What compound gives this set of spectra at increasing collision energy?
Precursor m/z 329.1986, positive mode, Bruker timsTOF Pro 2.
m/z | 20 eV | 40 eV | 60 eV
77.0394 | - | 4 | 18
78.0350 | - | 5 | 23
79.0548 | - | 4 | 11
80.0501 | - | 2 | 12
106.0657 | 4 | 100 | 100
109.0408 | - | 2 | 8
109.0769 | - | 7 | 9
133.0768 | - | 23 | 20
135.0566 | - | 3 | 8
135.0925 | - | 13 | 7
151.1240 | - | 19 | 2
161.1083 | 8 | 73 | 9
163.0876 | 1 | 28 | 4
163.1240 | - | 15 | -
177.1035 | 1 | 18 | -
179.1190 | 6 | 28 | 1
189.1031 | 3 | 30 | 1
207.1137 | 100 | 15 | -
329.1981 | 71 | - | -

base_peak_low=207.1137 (C11H15N2O2+); base_peak_high=106.0657 (C7H8N+)
{"adduct": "[M+H]+", "fragments": "207.1137 C11H15N2O2+, 189.1031 C11H13N2O+, 179.1190 C10H15N2O+, 177.1035 C10H13N2O+, 163.1240 C10H15N2+, 163.0876 C9H11N2O+, 161.1083 C10H13N2+, 151.1240 C9H15N2+", "formula": "C18H24N4O2", "smiles": "CCn1cc(C(=O)NC(C)c2cccnc2)c(C2CCOCC2)n1"}
